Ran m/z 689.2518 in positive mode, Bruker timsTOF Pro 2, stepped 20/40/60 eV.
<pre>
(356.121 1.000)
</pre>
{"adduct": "[2M+Na]+", "neutral_mass": "333.1311", "formula": "C17H20FN3OS"}
